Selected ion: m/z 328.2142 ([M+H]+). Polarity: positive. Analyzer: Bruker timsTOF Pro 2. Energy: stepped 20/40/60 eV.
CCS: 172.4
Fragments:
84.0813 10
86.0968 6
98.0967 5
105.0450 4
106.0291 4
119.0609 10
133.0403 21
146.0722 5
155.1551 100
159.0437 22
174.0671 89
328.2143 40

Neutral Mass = 327.2059
Precursor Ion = C18H26N5O+
Fragments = 174.0671 C9H8N3O+; 159.0437 C8H5N3O+; 155.1551 C9H19N2+
Formula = C18H25N5O
Rdbe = 9
Groups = amide, tertiary amine, pyrazole
Smiles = CC1CN(C(=O)c2c[nH]cc2-c2cnn(C)c2)CCN(C2CC2)C1
